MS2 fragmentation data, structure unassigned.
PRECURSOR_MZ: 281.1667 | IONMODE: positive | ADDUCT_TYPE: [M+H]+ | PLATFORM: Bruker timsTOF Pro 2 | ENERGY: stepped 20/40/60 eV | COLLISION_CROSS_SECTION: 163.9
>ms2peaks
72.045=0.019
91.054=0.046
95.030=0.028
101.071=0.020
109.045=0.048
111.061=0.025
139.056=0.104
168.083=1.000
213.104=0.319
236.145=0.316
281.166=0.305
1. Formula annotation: C15H21FN2O2
2. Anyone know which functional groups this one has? amide, tertiary amine, benzene ring, aryl fluoride
3. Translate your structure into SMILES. NC(=O)CN(CCOc1ccccc1F)C1CCCC1
